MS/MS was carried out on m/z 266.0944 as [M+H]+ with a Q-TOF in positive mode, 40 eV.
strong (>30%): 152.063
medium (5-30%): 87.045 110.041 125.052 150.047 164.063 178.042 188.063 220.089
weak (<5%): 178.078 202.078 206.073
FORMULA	C12H12FN3O3
SMILES	O=C(O)CCCC(=O)Nc1n[nH]c2cc(F)ccc12
